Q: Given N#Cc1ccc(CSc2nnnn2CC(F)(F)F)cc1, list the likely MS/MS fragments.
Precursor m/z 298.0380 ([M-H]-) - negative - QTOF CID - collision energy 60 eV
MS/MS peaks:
{(68.9958; 100), (81.9766; 20), (123.0182; 7), (126.0342; 74), (141.0467; 74), (158.0038; 16), (158.0078; 13), (172.0099; 40)}
Collision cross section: 154.8
